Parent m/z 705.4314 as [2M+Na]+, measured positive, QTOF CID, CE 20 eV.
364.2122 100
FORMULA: C19H27N5O
PRECURSOR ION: C38H54N10NaO2+
